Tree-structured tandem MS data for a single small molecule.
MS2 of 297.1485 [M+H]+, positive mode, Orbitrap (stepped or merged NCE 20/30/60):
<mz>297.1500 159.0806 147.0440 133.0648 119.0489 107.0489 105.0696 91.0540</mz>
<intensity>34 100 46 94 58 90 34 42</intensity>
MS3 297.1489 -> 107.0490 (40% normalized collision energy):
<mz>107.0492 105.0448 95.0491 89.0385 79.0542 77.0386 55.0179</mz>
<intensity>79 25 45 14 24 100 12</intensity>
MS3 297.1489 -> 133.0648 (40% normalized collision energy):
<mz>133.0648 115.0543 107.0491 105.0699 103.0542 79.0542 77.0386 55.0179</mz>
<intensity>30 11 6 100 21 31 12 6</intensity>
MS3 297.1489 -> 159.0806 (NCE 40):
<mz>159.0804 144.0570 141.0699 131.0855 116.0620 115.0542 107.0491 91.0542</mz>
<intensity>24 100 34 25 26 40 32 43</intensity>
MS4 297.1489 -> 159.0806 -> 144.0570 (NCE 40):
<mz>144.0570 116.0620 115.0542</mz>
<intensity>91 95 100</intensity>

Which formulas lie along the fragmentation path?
C19H21O3+ -(C12H14O2)-> C7H7O+
C19H21O3+ -(C10H12O2)-> C9H9O+
C19H21O3+ -(C8H10O2)-> C11H11O+ -(CH3)-> C10H8O+
Molecular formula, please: C19H20O3
To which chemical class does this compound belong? Linear diarylheptanoids
Give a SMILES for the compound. O=C(C=Cc1ccc(O)cc1)CCCCc1ccc(O)cc1
